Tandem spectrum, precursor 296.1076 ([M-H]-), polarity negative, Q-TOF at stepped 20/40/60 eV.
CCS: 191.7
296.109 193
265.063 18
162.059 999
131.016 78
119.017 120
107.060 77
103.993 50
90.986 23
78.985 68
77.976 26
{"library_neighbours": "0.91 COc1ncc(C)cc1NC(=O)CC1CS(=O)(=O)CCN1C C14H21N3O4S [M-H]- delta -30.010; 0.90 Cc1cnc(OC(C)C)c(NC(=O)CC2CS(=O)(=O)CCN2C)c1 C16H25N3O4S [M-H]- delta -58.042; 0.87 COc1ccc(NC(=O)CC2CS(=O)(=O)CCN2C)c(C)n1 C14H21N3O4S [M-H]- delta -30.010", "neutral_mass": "297.1147", "candidate_formulas": "C13H19N3O3S (+0.6 ppm), C11H21F2N3S2 (+1.3 ppm), C9H18F2N5O2P (-5.9 ppm); 33 CHNOPSFCl formulas within 10 ppm", "formula": "C13H19N3O3S", "fragments": "162.059 C6H12NO2S-; 131.016 C5H7O2S-; 119.017 C4H7O2S-", "smiles": "Cc1ncccc1NC(=O)CC1CS(=O)(=O)CCN1C"}
